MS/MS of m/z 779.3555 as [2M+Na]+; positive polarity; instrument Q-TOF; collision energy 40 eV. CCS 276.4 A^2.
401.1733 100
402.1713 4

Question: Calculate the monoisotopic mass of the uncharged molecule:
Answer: 378.1838
Question: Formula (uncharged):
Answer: C17H26N6O2S
Question: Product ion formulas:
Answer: 401.1733 C17H26N6NaO2S+
